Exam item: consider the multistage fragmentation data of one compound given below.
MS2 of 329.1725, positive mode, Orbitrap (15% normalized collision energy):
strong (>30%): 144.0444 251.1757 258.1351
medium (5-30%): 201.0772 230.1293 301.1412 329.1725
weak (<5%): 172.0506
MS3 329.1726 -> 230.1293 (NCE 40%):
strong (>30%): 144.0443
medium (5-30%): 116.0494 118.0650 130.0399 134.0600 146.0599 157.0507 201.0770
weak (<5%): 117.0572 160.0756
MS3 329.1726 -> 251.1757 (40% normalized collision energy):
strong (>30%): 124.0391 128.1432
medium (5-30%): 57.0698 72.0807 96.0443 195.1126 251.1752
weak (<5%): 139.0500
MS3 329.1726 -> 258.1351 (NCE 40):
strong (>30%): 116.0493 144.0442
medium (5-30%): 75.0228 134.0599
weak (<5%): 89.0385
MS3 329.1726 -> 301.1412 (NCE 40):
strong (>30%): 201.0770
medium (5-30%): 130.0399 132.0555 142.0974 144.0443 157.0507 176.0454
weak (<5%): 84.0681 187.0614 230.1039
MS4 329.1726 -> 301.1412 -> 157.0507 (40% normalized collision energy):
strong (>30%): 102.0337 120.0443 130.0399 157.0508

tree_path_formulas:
C16H21N6O2+ -(C3H5N3O)-> C13H16N3O+
C16H21N6O2+ -(C3H5NO)-> C13H16N5O+
C16H21N6O2+ -(C2H4)-> C14H17N6O2+ -(C6H12N2O2)-> C8H5N4+
State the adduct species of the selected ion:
[M+H]+
Identify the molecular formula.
C16H20N6O2
Connectivity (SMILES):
CCNC(=O)N1CCN(C(=O)c2cccc(-n3ccnn3)c2)CC1
